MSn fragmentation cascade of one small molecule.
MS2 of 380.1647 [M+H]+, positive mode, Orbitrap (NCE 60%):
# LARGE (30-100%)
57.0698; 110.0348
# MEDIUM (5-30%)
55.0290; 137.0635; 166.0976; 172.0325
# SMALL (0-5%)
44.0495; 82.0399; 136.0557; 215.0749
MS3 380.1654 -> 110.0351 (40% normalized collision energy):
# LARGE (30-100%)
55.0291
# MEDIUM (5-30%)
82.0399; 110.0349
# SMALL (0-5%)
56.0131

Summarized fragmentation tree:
C18H24ClFN5O+ -(C14H20ClFN2)-> C4H4N3O+
1. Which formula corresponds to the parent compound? C18H23ClFN5O
2. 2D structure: O=C(Nc1cnn(CC(C)C)c1)N1CCN(c2ccc(F)cc2Cl)CC1
